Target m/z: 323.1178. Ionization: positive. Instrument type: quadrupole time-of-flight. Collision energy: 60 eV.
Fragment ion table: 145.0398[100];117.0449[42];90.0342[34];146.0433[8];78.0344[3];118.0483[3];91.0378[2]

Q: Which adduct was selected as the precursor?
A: [M+H]+
Q: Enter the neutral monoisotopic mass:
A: 322.1100
Q: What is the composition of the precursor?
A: C14H19N4O3S+
Q: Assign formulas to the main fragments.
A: 145.0398 C8H5N2O+; 117.0449 C7H5N2+
Q: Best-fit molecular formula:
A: C14H18N4O3S
Q: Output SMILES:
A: CCNS(=O)(=O)C1CCN(C(=O)c2cnn3ccccc23)C1
